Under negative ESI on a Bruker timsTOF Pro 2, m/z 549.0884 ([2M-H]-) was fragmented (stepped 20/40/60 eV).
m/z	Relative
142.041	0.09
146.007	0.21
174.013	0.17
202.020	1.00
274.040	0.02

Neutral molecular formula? C11H9N5O2S
Determine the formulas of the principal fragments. 202.020 C8H4N5S-
Structure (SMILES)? O=C(O)CCSc1nc2ccccc2c2nnnn12
Exam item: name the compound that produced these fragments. 3-{[1,2,3,4]tetrazolo[1,5-c]quinazolin-5-ylsulfanyl}propanoic acid
